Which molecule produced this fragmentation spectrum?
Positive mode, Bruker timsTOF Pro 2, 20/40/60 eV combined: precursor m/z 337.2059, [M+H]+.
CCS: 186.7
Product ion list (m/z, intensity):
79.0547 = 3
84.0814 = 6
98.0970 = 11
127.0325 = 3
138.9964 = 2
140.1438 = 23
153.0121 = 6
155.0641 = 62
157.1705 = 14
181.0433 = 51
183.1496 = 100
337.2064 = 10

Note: [M+H]+ assumed; M = 337.2059 - 1.0073 = 336.1986 Da.
There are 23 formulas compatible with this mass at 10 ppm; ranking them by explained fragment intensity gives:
C17H28N4OS +0.7 ppm, 100%
C16H30ClFN2O2 +1.9 ppm, 99%
C15H30FN2O3P +2.4 ppm, 97%
C14H29FN4O2S -2.7 ppm, 79%
Top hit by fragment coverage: C17H28N4OS [+0.7 ppm, RDBE 6]
MS2 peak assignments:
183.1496 C10H19N2O+, loss of C7H10N2S
181.0433 C8H9N2OS+, loss of C9H20N2
157.1705 C9H21N2+, loss of C8H8N2OS
155.0641 C7H11N2S+, loss of C10H18N2O
153.0121 C6H5N2OS+, loss of C11H24N2
140.1438 C9H18N+, loss of C8H11N3OS
98.0970 C6H12N+, loss of C11H17N3OS
Substructure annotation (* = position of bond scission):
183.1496 *C(=O)NC1CCN(CCCC)CC1
181.0433 *C(=O)Nc1nc2c(s1)CCCC2
157.1705 *NC1CCN(CCCC)CC1
155.0641 *Nc1nc2c(s1)CCCC2
So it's CCCCN1CCC(NC(=O)Nc2nc3c(s2)CCCC3)CC1, which fits C17H28N4OS.
